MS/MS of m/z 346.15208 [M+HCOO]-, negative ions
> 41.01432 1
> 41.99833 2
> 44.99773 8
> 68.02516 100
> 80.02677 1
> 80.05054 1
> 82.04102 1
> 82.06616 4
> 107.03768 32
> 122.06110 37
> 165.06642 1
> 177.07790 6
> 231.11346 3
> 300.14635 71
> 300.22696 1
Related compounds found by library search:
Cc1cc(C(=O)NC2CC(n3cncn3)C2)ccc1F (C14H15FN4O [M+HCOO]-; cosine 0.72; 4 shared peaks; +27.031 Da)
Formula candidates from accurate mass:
C15H19N5O2 (0.0 ppm), C11H24FNO7 (+0.7 ppm), C10H20ClN9 (+2.8 ppm), C10H22F3N5S (-3.1 ppm), C12H20FN5O3 (-3.8 ppm); 11 CHNOPSFCl formulas within 5 ppm
From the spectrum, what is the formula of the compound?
C15H19N5O2
Which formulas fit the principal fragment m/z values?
300.14635 C15H18N5O2-, 177.07790 C8H9N4O-, 122.06110 C7H8NO-, 107.03768 C6H5NO-, 68.02516 C2H2N3-
In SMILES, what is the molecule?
COc1cccc(NC(=O)N2CCCC2Cn2cncn2)c1
MS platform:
Orbitrap ID-X, MSn scans merged into one pseudo-MS2
Which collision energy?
NCE 15/20/40/60 merged
